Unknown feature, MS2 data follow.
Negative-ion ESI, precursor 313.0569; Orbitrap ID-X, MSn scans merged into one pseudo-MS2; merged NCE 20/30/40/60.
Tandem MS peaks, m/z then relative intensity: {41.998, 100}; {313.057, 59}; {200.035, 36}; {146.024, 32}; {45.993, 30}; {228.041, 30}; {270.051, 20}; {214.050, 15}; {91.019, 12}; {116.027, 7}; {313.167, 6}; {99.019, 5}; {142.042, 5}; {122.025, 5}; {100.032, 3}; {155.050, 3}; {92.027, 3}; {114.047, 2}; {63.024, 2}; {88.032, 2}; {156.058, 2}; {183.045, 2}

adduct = [M-H]-
neutral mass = 314.0651
precursor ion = C14H9N4O5-
fragments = 270.051 C13H8N3O4-, 228.041 C11H6N3O3-, 200.035 C11H6NO3-, 45.993 NO2-, 41.998 CNO-
neutral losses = CHNO (isocyanic acid) to 270.051
diagnostic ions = 41.998 = cyanate
formula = C14H10N4O5
rdbe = 12
class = Organoheterocyclic compounds > Azolidines > Imidazolidines
groups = imide, nitro, urea, benzene ring, furan
name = dantrolene
smiles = O=C1CN(N=Cc2ccc(-c3ccc([N+](=O)[O-])cc3)o2)C(=O)N1
